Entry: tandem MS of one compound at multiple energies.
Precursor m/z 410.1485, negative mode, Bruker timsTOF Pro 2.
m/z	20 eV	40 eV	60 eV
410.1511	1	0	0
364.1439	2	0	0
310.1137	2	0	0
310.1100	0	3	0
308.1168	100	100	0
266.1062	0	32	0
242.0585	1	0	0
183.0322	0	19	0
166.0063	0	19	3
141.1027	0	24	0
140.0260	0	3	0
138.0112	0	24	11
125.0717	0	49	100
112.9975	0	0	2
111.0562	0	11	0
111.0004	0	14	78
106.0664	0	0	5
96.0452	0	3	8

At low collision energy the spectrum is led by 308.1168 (C15H19ClN3O2-); at high energy, 125.0717 (C6H9N2O-) takes over.
State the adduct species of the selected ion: [M+HCOO]-
Label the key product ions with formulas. 308.1168 C15H19ClN3O2-, 266.1062 C13H17ClN3O-, 183.0322 C8H8ClN2O-, 166.0063 C8H5ClNO-, 141.1027 C7H13N2O-, 138.0112 C7H5ClN-, 125.0717 C6H9N2O-, 111.0562 C5H7N2O-
Formula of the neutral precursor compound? C18H24ClN3O3
Structure, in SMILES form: C1CN(C(=O)NC2CCN(C(C)=O)CC2)C(c2ccc(Cl)cc2)C1O
